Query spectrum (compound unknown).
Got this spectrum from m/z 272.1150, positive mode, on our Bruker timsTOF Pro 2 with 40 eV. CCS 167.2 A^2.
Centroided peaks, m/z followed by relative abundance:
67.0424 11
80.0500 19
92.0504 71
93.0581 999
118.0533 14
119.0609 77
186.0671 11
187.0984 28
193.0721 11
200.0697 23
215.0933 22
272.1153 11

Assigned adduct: [M+H]+. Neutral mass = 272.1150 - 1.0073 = 271.1077 Da.
20 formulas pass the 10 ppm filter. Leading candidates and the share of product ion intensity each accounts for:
C10H14FN5O3 -1.3 ppm, 98%
C13H13N5O2 +2.9 ppm, 100%
C11H18N3O3P -3.2 ppm, 100%
C12H18ClN3O2 -3.8 ppm, 97%
C8H14ClN9 +6.1 ppm, 98%
C11H18N3O3P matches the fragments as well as C13H13N5O2; still, the formula is C13H13N5O2 (+2.9 ppm, RDBE 10).
Major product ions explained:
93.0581 C6H7N+, loss of C7H7N4O2
92.0504 C6H6N+, loss of C7H8N4O2
Conclusion: 1,3-dimethyl-7-[(pyridin-4-yl)methyl]-2,3,6,7-tetrahydro-1H-purine-2,6-dione, C13H13N5O2, Cn1c(=O)c2c(ncn2Cc2ccncc2)n(C)c1=O.
